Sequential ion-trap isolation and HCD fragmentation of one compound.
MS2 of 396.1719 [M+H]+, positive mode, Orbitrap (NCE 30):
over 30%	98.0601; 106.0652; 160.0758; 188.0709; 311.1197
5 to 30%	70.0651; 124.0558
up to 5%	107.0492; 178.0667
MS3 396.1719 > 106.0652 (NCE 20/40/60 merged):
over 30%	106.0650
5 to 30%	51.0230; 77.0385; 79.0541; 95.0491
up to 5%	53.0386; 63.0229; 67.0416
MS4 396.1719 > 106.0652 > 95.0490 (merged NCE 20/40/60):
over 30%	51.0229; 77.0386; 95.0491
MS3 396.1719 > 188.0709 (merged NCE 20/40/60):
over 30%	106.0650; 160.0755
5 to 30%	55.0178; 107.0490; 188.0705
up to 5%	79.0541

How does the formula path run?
C22H23FN3O3+ -(C15H15FN2O3)-> C7H8N+
C22H23FN3O3+ -(C11H13FN2O)-> C11H10NO2+
- Which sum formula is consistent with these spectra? C22H22FN3O3
- SMILES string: O=C(Nc1ccc(CN2CCCC2=O)cc1)C1CC(=O)N(c2ccccc2F)C1
